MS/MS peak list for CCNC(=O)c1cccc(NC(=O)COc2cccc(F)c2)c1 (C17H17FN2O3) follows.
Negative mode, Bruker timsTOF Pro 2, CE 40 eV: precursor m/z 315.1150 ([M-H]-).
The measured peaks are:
strong (>30%): 111.0258
medium (5-30%): 91.0199 164.0722 186.0731 257.1100
weak (<5%): 93.0359 110.0410 163.0881
